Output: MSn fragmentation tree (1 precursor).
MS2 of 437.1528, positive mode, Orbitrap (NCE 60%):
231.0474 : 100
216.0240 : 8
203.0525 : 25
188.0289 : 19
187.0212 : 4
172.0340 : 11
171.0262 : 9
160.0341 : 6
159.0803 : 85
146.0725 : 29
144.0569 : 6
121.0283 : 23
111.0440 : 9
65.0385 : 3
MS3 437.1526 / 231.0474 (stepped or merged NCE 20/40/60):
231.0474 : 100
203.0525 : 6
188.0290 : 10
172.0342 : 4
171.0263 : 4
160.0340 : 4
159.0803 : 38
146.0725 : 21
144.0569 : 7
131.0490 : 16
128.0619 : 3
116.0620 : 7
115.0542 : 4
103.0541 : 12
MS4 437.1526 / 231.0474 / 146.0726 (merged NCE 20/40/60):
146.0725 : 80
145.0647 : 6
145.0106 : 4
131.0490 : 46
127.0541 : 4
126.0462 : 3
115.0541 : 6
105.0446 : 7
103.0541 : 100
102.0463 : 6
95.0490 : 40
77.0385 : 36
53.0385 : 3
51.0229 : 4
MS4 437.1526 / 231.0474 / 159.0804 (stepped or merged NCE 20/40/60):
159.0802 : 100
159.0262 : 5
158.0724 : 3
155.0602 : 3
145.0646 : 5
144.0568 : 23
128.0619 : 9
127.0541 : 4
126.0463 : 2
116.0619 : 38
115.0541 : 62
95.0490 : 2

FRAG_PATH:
C24H25N2O4S+, minus C11H14N2O2 gives C13H11O2S+, minus C3HOS gives C10H10O+
C24H25N2O4S+, minus C11H14N2O2 gives C13H11O2S+, minus C2OS gives C11H11O+
Precursor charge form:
[M+H]+
So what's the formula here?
C24H24N2O4S
Connectivity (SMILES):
COc1ccc(-c2cc(C(=O)N3CCN(C(=O)c4cccc(O)c4)CC3)sc2C)cc1
